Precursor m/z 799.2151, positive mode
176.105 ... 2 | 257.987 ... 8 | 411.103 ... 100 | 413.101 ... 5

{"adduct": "[2M+Na]+", "formula": "C16H24N2O5S2", "precursor_ion": "C32H48N4NaO10S4+", "smiles": "CC(NS(=O)(=O)c1cccs1)C(=O)NC1CCCCCCC1C(=O)O", "instrument": "Bruker timsTOF Pro 2", "collision_energy": "60 eV", "ccs": "270.3"}
